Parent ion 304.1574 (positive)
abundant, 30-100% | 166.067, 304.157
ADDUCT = [M+H]+
NEUTRAL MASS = 303.1495
FORMULA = C15H18FN5O
SMILES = Cc1nnc(NC(=O)c2ccc(N(C)C)cc2F)n1C1CC1
INSTRUMENT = Bruker timsTOF Pro 2
COLLISION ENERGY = 20 eV
CCS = 168.2
